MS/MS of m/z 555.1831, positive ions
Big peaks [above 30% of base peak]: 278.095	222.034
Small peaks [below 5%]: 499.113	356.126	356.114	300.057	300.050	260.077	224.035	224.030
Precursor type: [2M+H]+. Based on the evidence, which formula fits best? C13H15N3O2S. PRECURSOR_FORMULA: C26H31N6O4S2+. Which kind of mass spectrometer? Bruker timsTOF Pro 2. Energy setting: 40 eV. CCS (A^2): 242.2.
